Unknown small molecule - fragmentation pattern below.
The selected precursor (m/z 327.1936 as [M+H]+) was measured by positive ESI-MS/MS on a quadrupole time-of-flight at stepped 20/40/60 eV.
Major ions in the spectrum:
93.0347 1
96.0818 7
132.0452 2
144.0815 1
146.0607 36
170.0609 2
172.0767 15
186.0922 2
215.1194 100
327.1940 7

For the [M+H]+ case the neutral comes to 327.1936 - 1.0073 = 326.1863 Da.
10 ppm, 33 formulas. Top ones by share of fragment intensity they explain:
C14H23FN6O2 -1.0 ppm, 100%
C9H24ClFN10 +1.6 ppm, 100%
C17H22N6O +2.5 ppm, 100%
Tied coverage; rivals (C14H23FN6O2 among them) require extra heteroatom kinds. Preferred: C17H22N6O, +2.5 ppm, RDBE 10.
My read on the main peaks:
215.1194 C13H15N2O+, loss of C4H8N4
172.0767 C11H10NO+, loss of C6H13N5
146.0607 C9H8NO+, loss of C8H15N5
96.0818 C6H10N+, loss of C11H13N5O
So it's CCCn1nnnc1CN1CCCC(c2nc3ccccc3o2)C1, which fits C17H22N6O.
